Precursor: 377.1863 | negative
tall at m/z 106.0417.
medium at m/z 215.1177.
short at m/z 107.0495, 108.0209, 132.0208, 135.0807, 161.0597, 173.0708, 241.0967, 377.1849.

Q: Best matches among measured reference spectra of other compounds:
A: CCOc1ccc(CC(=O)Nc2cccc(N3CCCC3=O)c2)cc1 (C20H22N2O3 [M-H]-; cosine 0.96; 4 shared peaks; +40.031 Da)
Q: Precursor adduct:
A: [M-H]-
Q: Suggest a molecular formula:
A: C23H26N2O3
Q: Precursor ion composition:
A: C23H25N2O3-
Q: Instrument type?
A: Orbitrap ID-X
Q: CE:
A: 45% (normalized)
